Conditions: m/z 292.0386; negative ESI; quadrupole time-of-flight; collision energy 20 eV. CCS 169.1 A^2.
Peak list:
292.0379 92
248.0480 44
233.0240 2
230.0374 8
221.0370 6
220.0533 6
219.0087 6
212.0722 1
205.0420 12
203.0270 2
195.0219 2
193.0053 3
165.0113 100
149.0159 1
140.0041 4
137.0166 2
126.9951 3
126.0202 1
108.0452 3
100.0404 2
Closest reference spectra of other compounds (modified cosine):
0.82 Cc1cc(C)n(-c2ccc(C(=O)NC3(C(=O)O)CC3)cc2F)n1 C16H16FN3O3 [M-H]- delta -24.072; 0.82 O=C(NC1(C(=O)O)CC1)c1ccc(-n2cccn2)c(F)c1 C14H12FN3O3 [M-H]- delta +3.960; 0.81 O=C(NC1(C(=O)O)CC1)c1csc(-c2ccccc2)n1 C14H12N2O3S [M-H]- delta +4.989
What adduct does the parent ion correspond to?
[M-H]-
Formula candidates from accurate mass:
C14H12ClNO4 (+1.3 ppm), C15H7F4NO (-1.7 ppm), C12H17ClFNS2 (-5.5 ppm), C15H13ClFNS (+6.0 ppm); 57 CHNOPSFCl formulas within 10 ppm
Give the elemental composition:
C14H12ClNO4
Fragment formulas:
248.0480 C13H11ClNO2-; 230.0374 C13H9ClNO-; 220.0533 C12H11ClNO-; 165.0113 C9H6ClO-; 140.0041 C7H5ClO-
Contained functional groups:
carboxylic acid; amide; benzene ring; aryl chloride
Can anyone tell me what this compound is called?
1-(6-chloro-2H-chromene-3-amido)cyclopropane-1-carboxylic acid
Molecular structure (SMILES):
O=C(NC1(C(=O)O)CC1)C1=Cc2cc(Cl)ccc2OC1
